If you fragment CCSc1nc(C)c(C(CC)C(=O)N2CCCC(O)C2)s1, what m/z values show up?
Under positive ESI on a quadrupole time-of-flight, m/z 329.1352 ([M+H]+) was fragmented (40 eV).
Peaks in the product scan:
84.0817 <8> [C5H10N+] 96.0815 <3> [C6H10N+] 102.0920 <3> [C5H12NO+] 113.0427 <4> 143.9942 <4> [C5H6NS2+] 158.0099 <9> [C6H8NS2+] 172.0255 <100> [C7H10NS2+] 186.0413 <20> [C8H12NS2+] 200.0208 <4> [C8H10NOS2+] 200.0569 <33> [C9H14NS2+] 228.0522 <4> [C10H14NOS2+] 283.0943 <2> [C13H19N2OS2+] 301.1049 <3> [C13H21N2O2S2+] 329.1362 <15> [C15H25N2O2S2+].
Ion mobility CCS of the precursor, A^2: 178.4
